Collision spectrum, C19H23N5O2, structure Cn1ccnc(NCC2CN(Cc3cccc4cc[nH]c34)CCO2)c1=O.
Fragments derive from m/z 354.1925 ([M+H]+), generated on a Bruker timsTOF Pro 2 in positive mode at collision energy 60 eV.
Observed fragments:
{77.0386 7; 103.0546 12; 128.0501 3; 130.0655 100; 138.0664 4; 164.0824 4}
